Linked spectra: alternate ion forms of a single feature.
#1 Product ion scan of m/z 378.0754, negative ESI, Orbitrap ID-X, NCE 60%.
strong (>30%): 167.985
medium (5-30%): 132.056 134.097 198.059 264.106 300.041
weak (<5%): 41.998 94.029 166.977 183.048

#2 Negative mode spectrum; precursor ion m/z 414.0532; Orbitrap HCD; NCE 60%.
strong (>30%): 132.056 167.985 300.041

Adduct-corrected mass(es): 379.0827 from 378.0754 as [M-H]-, 379.0838 from 414.0532 as [M+Cl]-.
Formula: C19H14ClN5O2
Fragments: from the [M-H]- precursor, 300.041 C14H9ClN4O2-, 167.985 C7H3ClNO2-, 132.056 C7H6N3-, 94.029 C5H4NO-, 41.998 CNO-
Smiles: Cc1[nH]nc2ncc(C(=O)Nc3ccc(Oc4ccncc4)c(Cl)c3)cc12
